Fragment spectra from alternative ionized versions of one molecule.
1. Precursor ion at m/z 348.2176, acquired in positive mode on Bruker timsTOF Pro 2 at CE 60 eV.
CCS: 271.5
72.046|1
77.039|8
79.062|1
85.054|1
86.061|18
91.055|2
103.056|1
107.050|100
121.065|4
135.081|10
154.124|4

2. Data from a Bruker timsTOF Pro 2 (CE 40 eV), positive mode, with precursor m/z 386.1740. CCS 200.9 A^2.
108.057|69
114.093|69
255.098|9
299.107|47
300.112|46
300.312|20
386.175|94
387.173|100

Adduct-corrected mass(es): 347.2103 from 348.2176 as [M+H]+; 347.2108 from 386.1740 as [M+K]+.
Q: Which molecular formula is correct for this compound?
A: C20H29NO4
Q: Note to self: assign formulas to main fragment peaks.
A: from the [M+K]+ precursor, 299.107 C16H20KO3+; 114.093 C6H12NO+; 108.057 C7H8O+
Q: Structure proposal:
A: CCOc1ccc(CCC(=O)N2CCOCC2C2CCCC2O)cc1
